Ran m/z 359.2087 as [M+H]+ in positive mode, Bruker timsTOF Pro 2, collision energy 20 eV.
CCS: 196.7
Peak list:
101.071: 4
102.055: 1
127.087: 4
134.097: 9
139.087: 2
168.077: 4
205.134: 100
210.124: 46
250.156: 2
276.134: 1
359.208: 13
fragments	210.124 C10H16N3O2+; 205.134 C12H17N2O+; 168.077 C7H10N3O2+; 134.097 C9H12N+; 127.087 C6H11N2O+; 101.071 C4H9N2O+
formula	C19H26N4O3
groups	amide; tertiary amine; benzene ring
smiles	Cc1cccc(NC(=O)CN(C)CC(=O)Nc2cc(C(C)C)no2)c1C
